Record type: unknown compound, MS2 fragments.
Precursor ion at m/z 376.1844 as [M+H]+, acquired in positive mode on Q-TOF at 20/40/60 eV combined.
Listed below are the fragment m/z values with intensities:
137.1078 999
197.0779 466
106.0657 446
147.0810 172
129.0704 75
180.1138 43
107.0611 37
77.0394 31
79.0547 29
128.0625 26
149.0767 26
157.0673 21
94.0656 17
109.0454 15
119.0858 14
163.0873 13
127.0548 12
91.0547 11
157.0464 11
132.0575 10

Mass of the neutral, [M+H]+ basis: 376.1844 - 1.0073 = 375.1771 Da
Elemental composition C20H23F2N3O2 (+3.4 ppm, RDBE 10), picked from 71 formulas within 10 ppm.
What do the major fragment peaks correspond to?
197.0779 C11H11F2O+, loss of C9H13N3O
137.1078 C8H13N2+, loss of C12H11F2NO2
106.0657 C7H8N+, loss of C13H16F2N2O2
Cleavage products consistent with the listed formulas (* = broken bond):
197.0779 *C1CCCc2cc(OC(F)F)ccc21
137.1078 *N(C)Cc1ccc(C)cn1
106.0657 *Cc1ccc(C)cn1
The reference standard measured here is 1-[6-(difluoromethoxy)-1,2,3,4-tetrahydronaphthalen-1-yl]-3-methyl-3-[(5-methylpyridin-2-yl)methyl]urea, C20H23F2N3O2, Cc1ccc(CN(C)C(=O)NC2CCCc3cc(OC(F)F)ccc32)nc1.
